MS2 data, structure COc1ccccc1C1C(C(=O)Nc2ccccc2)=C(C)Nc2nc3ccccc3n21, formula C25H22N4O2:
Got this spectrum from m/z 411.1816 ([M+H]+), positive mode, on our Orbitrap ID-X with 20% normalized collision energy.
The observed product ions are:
strong (>30%): 318.1233 411.1811
medium (5-30%): 134.0709 212.0816 278.1174
weak (<5%): 212.1060 303.1234
